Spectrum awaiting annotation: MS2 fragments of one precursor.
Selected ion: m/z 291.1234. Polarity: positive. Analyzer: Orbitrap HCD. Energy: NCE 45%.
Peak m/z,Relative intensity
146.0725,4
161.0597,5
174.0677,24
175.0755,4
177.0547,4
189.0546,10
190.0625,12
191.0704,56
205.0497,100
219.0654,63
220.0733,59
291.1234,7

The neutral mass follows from [M+H]+ as 291.1234 - 1.0073 = 290.1161 Da.
16 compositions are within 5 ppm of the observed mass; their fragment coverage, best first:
C16H18O5 +2.4 ppm, 100%
C14H20F2O2S +3.2 ppm, 90%
C7H20FN4O5P +2.0 ppm, 71%
C8H20ClFN4O4 +1.4 ppm, 48%
C17H14N4O -2.2 ppm, 1%
Note: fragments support C16H18O5 best. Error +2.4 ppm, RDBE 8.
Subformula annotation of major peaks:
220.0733 C12H12O4+, loss of C4H7O
219.0654 C12H11O4+, loss of C4H8O
205.0497 C11H9O4+, loss of C5H10O
191.0704 C11H11O3+, loss of C5H8O2
190.0625 C11H10O3+, loss of C5H9O2
189.0546 C11H9O3+, loss of C5H10O2
177.0547 C10H9O3+, loss of C6H10O2
174.0677 C11H10O2+, loss of C5H9O3
161.0597 C10H9O2+, loss of C6H10O3
Fragments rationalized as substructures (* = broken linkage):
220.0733 *Cc1c(OC)cc2oc(=O)ccc2c1OC
219.0654 *Cc1c(OC)cc2oc(=O)ccc2c1OC
205.0497 *c1c(OC)cc2oc(=O)ccc2c1OC
Pathway/superclass/class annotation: Shikimates and Phenylpropanoids; Coumarins
The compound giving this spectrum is (-)-Toddanol, C16H18O5, SMILES C=C(C)C(O)Cc1c(OC)cc2oc(=O)ccc2c1OC.
Isomers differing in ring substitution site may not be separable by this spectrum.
